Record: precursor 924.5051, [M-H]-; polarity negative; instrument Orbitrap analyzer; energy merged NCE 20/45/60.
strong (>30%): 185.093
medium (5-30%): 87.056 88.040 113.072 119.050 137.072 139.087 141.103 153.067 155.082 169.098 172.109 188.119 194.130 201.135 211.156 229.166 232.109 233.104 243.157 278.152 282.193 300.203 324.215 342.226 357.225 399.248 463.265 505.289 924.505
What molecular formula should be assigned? C43H67N13O10
Functional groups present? carboxylic acid, amide, phenol, secondary amine, guanidine, benzene ring, pyrrolidine
Enter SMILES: CCC(C)C(NC(=O)C(Cc1ccc(O)cc1)NC(=O)C(NC(=O)C(CCCN=C(N)N)NC(=O)CNC)C(C)C)C(=O)NC(Cc1cnc[nH]1)C(=O)N1CCCC1C(=O)NC(C)C(=O)O
